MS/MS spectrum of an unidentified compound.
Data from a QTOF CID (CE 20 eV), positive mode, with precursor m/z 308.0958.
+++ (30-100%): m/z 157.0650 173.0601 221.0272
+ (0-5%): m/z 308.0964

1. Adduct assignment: [M+H]+
2. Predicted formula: C15H17NO4S
3. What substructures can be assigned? methoxy, sulfonamide, benzene ring, morpholine
4. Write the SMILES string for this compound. COc1ccc(S(=O)(=O)N2CCOCC2)c2ccccc12
